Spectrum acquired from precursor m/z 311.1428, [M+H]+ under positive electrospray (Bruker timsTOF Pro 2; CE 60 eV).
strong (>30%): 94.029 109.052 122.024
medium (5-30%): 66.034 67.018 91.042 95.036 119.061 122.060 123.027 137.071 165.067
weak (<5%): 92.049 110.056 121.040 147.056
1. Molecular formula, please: C15H22N2O3S
2. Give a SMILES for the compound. CS(=O)CCNC(=O)c1ccnc(OC2CCCCC2)c1
